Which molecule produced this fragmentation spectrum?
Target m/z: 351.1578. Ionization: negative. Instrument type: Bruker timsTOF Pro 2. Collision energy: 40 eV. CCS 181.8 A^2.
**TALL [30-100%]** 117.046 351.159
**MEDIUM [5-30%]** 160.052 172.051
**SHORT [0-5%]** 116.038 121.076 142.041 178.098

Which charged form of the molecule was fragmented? [M-H]-
Neutral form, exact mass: 352.1648
Give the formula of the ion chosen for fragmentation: C18H19N6O2-
Fragment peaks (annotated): 178.098 C9H12N3O-, 172.051 C9H6N3O-, 160.052 C8H6N3O-, 117.046 C7H5N2-, 116.038 C7H4N2-
Fragment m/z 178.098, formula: C9H12N3O-
Q: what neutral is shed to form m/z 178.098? C9H7N3O
Best-fit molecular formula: C18H20N6O2
Double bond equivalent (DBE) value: 12
Q: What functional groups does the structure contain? amide, lactam, benzene ring, imidazole, pyrazole
Annotated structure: CN1C(=O)CC(CNC(=O)c2ccc3[nH]cnc3c2)C1c1cnn(C)c1
